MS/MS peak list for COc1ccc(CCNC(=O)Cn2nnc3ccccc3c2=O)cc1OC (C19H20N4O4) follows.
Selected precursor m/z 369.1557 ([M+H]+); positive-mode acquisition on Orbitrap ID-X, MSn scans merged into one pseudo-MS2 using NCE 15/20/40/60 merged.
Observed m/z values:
**INTENSE (>30%)** 91.0541 / 150.0674 / 165.0910 / 267.1016
**MODERATE (5-30%)** 65.0385 / 77.0385 / 79.0541 / 92.0493 / 95.0490 / 103.0541 / 105.0697 / 107.0490 / 119.0490 / 120.0443 / 121.0646 / 132.0443 / 134.0725 / 135.0439 / 194.1175 / 223.0755
